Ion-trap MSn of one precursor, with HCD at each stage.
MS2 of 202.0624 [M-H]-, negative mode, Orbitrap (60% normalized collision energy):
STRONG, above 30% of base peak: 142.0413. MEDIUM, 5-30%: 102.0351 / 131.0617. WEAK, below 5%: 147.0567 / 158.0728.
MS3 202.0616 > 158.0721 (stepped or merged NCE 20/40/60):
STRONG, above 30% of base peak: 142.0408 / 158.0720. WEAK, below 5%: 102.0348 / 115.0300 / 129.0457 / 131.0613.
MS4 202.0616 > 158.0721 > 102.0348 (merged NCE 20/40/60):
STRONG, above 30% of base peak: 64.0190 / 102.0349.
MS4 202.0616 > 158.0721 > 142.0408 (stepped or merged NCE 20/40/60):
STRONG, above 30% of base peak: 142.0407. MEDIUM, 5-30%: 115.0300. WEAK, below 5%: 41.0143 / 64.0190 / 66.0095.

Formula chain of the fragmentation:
C10H8N3O2- -(CO2)-> C9H8N3- -(C2H4N2)-> C7H4N-
C10H8N3O2- -(CO2)-> C9H8N3- -(CH4)-> C8H4N3-
What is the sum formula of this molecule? C10H9N3O2. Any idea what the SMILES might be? C(Nc1ncnc2ccccc12)C(=O)O.
